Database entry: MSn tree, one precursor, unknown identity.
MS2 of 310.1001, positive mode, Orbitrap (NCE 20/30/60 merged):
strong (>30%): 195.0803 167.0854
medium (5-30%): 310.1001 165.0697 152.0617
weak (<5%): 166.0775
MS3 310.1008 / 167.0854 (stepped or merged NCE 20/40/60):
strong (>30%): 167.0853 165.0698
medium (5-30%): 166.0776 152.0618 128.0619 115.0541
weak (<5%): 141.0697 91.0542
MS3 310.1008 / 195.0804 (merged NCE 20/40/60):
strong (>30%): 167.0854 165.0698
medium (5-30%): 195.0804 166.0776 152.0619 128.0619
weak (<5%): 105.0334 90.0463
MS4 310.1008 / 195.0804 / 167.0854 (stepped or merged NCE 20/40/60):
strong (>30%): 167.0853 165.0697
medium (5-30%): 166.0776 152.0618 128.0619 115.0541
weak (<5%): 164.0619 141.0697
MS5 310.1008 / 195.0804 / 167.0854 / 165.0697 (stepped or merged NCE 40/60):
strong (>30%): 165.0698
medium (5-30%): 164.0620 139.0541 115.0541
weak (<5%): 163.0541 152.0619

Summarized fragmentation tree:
C17H16N3OS+, minus C4H5N3OS gives C13H11+
C17H16N3OS+, minus C3H5N3S gives C14H11O+, minus CO gives C13H11+, minus H2 gives C13H9+
Anyone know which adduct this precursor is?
[M+H]+
Give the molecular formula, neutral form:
C17H15N3OS
Output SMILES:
Cn1cnnc1SCc1ccc(C(=O)c2ccccc2)cc1
